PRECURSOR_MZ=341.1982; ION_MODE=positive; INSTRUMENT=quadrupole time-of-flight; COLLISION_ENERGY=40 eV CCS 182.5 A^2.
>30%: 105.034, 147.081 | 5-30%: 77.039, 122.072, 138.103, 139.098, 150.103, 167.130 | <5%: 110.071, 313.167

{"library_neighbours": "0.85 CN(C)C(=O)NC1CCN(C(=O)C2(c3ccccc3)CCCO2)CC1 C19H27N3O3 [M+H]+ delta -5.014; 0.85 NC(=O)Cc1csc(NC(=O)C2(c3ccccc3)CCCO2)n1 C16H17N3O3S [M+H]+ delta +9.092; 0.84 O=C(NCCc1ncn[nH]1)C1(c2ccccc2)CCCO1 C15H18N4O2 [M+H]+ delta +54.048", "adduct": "[M+H]+", "formula": "C19H24N4O2", "fragments": "167.130 C8H15N4+, 150.103 C8H12N3+, 147.081 C10H11O+, 139.098 C6H11N4+, 138.103 C7H12N3+, 122.072 C6H8N3+, 105.034 C7H5O+, 77.039 C6H5+", "diagnostic_ions": "77.039 = phenyl", "smiles": "Cn1c(CNC(=O)C2(c3ccccc3)CCCO2)nnc1C1CCC1"}
